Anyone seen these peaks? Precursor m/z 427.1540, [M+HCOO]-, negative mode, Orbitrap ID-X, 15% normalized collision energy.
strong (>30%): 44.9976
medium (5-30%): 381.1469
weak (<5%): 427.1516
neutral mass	382.1560
formula	C21H23ClN4O
precursor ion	C22H24ClN4O3-
fragments	381.1469 C21H22ClN4O-
neutral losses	CH2O2 (formic acid from the adduct) to 381.1469
smiles	Cc1nn(CCNC(=O)NCc2ccc(Cl)cc2)c(C)c1-c1ccccc1
